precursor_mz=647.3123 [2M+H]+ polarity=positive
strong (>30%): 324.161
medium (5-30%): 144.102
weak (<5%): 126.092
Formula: C17H22FNO4. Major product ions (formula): 144.102 C7H14NO2+. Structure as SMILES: COc1cccc(CCC(=O)N2CCC(CC(=O)O)CC2)c1F. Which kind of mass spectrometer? Bruker timsTOF Pro 2. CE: 40 eV. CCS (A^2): 252.4.
